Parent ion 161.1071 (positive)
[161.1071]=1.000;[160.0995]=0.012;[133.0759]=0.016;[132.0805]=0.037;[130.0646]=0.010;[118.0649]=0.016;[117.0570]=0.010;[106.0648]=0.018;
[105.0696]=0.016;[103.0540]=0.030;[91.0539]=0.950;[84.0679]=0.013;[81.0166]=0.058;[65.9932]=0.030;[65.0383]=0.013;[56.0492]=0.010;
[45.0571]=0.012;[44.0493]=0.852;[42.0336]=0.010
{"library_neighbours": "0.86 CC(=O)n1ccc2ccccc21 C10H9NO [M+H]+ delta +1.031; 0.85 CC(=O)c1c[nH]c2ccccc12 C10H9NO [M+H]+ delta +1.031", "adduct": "[M+H]+", "formula": "C10H12N2", "smiles": "c1ccc(CC2=NCCN2)cc1", "instrument": "Orbitrap ID-X", "collision_energy": "NCE 45%"}
